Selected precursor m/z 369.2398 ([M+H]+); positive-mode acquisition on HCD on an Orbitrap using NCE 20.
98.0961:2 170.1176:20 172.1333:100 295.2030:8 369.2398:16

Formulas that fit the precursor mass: C20H28N6O (+0.2 ppm), C16H33FN2O6 (+0.7 ppm), C25H30F2 (+2.6 ppm), C19H32N2O5 (+3.8 ppm), C18H33N4O2P (-4.3 ppm); 19 CHNOPSFCl formulas within 5 ppm. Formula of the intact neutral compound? C19H32N2O5. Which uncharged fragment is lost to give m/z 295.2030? C3H6O2. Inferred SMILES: C1CCCC2CC(C(=O)O)N(C(=O)C(C)NC(CCC)C(=O)OCC)C12. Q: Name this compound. Perindopril.
